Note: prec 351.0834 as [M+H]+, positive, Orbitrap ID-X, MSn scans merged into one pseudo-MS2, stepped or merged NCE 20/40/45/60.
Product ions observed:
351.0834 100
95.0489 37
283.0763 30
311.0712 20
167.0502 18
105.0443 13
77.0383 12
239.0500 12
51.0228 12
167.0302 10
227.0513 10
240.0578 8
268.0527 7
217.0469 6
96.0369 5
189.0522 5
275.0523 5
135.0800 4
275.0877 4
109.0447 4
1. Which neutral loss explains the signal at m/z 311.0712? F2H2
2. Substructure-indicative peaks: 77.0383 = phenyl
3. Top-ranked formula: C18H13F3O4
4. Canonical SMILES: COc1cc(C)c2c(=O)c(Oc3ccccc3)c(C(F)(F)F)oc2c1
